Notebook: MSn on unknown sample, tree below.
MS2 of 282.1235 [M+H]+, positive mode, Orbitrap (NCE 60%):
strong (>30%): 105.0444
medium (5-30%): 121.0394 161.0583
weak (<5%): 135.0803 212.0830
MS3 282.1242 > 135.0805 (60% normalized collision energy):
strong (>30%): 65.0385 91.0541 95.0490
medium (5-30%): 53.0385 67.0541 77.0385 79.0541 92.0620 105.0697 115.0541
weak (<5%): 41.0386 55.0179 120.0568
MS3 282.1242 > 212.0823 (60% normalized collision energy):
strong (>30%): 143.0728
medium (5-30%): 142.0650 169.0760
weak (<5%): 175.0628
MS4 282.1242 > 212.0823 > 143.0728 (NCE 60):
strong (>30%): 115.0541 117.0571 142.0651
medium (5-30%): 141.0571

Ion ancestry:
C16H16N3O2+ -(C7H5N3O)-> C9H11O+
FORMULA: C16H15N3O2
SMILES: n1c(-c2cccnc2)noc1COc1cc(C)cc(C)c1
